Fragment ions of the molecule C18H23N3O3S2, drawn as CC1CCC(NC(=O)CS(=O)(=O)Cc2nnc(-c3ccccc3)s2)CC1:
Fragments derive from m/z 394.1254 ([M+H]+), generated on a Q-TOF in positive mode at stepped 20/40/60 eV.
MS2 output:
picco 394.126: 100
picco 121.011: 55
picco 281.006: 53
picco 176.041: 50
picco 175.033: 38
picco 298.032: 32
picco 217.044: 14
picco 104.050: 14
picco 114.128: 6
picco 191.028: 5
picco 189.049: 4
picco 103.055: 4
picco 193.044: 3
picco 147.027: 2
picco 97.102: 2
Ion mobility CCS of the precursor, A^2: 195.5
